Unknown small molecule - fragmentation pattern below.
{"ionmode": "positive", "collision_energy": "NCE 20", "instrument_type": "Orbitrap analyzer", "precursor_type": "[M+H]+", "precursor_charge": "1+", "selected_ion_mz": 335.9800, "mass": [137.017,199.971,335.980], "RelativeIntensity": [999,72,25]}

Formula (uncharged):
C13H10BrN3OS
Connectivity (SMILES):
O=C(NC(=S)Nc1ccccn1)c1ccccc1Br
